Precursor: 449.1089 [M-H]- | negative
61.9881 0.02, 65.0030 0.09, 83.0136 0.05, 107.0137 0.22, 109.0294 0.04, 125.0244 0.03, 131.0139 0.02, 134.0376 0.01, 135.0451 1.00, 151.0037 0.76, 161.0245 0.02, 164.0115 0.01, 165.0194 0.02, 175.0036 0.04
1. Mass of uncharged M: 450.1162
2. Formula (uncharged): C21H22O11
3. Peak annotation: 151.0037 C7H3O4-, 135.0451 C8H7O2-, 107.0137 C6H3O2-
4. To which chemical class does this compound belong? Flavonoid glycosides
5. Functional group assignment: ketone, phenol, alcohol, glycoside, benzene ring
6. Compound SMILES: O=C1CC(c2ccc(O)c(O)c2)Oc2cc(OC3OC(CO)C(O)C(O)C3O)cc(O)c21
7. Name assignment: Eriodictyol-7-O-glucoside
8. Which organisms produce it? Viscum coloratum, Viscum articulatum, Mentha x piperita, Coleogyne ramosissima and others
9. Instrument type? Orbitrap ID-X
10. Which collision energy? 60% (normalized)
